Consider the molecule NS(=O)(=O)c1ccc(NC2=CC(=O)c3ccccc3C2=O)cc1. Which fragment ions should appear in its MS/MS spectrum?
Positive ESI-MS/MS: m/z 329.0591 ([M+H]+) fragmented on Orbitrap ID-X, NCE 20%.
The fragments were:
+++ [over 30%]: 248.0710, 264.0658, 312.0332, 329.0596
+ [up to 5%]: 224.0710, 249.0794, 280.0616
